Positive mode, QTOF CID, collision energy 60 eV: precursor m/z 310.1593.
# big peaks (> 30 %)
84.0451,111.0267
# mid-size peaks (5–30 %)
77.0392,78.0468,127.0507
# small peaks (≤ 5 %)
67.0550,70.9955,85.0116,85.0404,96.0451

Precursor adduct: [M+H]+. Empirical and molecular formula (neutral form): C15H23N3O2S. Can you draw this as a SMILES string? Cc1ccc(CNC(=O)NC2CC(=O)N(C(C)(C)C)C2)s1.
